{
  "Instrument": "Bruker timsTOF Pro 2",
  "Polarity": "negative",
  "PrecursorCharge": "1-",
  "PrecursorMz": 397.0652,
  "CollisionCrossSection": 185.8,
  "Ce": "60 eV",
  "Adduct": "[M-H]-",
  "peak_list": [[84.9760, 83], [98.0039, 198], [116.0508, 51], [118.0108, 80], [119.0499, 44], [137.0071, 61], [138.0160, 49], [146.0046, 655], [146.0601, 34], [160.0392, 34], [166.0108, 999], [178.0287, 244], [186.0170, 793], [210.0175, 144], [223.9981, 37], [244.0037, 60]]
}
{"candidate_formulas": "C18H14F4N2O2S (+3.2 ppm), C15H13ClF2N6O3 (+4.8 ppm), C12H24Cl2O10 (-5.5 ppm), C15H25Cl2N2O2PS (-6.7 ppm), C18H18ClF2N2O2P (-9.5 ppm); 238 CHNOPSFCl formulas within 10 ppm", "formula": "C18H14F4N2O2S", "groups": "amide, thioether, benzene ring, trifluoromethyl, aryl fluoride", "smiles": "O=C(Nc1cc(C(F)(F)F)ccc1F)C1CSCN1C(=O)c1ccccc1"}
